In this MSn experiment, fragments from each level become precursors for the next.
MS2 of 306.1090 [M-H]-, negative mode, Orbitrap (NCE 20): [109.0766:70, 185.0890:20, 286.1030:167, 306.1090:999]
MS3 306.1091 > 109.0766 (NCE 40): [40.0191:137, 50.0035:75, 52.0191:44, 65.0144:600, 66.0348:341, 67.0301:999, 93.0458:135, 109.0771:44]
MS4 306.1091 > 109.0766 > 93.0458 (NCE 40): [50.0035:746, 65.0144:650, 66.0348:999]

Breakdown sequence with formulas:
C12H18F2N3O2S- -(C6H9F2NO2S)-> C6H9N2- -(CH4)-> C5H5N2-
formula: C12H19F2N3O2S
smiles: n1cc(S(=O)(=O)NC2CCC(F)(F)CC2)cn1C(C)C
name: N-(4,4-difluorocyclohexyl)-1-(propan-2-yl)-1H-pyrazole-4-sulfonamide
